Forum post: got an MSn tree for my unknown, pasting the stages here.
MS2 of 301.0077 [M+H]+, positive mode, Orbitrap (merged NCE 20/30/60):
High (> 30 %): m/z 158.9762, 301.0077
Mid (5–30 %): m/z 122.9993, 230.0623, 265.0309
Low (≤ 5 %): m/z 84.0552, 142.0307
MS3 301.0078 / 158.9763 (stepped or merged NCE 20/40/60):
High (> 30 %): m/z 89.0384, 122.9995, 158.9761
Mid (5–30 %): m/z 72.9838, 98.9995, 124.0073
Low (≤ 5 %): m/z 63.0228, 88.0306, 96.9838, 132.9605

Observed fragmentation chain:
C11H11Cl2N4S+, minus C4H6N4S gives C7H5Cl2+
Molecular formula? C11H10Cl2N4S. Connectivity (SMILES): Nc1cc(N)nc(SCc2ccc(Cl)c(Cl)c2)n1.
